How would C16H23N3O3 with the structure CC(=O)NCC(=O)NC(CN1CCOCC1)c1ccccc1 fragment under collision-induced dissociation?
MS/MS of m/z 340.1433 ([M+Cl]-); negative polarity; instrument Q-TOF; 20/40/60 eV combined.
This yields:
intense (over 30%): m/z 340.142, 304.165 [C16H22N3O3-]
moderate (5 to 30%): m/z 175.088 [C10H11N2O-], 144.045 [C9H6NO-], 295.099, 262.158, 295.131
Collision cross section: 192.8
